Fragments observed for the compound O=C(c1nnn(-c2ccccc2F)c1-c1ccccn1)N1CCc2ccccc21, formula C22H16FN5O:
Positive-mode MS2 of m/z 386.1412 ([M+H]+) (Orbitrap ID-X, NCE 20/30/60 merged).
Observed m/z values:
strong (>30%): 239.0614 211.0667 267.0676 [C14H8FN4O+] 386.1406 [C22H17FN5O+]
medium (5-30%): 210.0589 118.0649 [C8H8N+] 213.0822 184.0558
